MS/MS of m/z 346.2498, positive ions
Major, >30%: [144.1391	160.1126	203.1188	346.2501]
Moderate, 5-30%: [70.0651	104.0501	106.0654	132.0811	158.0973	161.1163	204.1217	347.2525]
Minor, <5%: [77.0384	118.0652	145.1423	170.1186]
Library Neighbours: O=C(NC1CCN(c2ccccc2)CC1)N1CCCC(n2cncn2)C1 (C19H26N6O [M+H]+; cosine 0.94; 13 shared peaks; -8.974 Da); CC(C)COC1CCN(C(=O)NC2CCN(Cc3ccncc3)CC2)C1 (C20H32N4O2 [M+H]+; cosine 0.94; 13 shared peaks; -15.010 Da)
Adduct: [M+H]+
Candidate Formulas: C13H31N9S (+0.6 ppm), C20H31N3O2 (+2.6 ppm), C25H31N (-9.1 ppm); 14 CHNOPSFCl formulas within 10 ppm
Formula: C20H31N3O2
Groups: aniline nitrogen; urea; benzene ring; piperidine; pyrrolidine
Smiles: CC(C)COC1CCN(C(=O)NC2CCN(c3ccccc3)CC2)C1
Instrument: Bruker timsTOF Pro 2
Collision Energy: stepped 20/40/60 eV
Ccs: 191.3
